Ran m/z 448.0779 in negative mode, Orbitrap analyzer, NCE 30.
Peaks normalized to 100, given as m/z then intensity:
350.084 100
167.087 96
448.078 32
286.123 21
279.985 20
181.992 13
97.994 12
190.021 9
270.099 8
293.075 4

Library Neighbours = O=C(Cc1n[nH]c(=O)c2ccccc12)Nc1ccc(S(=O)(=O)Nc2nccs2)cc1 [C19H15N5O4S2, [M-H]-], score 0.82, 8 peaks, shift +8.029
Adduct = [M-H]-
Candidate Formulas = C22H14F2N5O2P (-0.3 ppm), C15H18ClF2N7O3S (+0.7 ppm), C17H24ClN3O5S2 (+1.3 ppm), C13H22F6NO5PS (-1.9 ppm), C23H19N3O3S2 (-3.6 ppm); 154 CHNOPSFCl formulas within 5 ppm
Formula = C23H19N3O3S2
Fragments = 350.084 C20H16NO3S-, 286.123 C20H16NO-, 279.985 C10H6N3O3S2-, 181.992 C7H4NO3S-, 167.087 C13H11-
Smiles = O=C(Nc1ccc(S(=O)(=O)Nc2nccs2)cc1)C(c1ccccc1)c1ccccc1
